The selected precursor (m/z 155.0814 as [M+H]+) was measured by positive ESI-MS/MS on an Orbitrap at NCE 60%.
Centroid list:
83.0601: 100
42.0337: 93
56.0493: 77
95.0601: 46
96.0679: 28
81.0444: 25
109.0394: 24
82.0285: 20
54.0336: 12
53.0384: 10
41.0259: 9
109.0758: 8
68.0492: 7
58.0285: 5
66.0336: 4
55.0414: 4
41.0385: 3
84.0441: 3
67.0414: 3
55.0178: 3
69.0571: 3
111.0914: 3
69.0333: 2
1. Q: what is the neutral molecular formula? C7H10N2O2
2. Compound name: 3-ethyl-1-methyl-1H-pyrazole-4-carboxylic acid
3. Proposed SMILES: CCc1nn(C)cc1C(=O)O
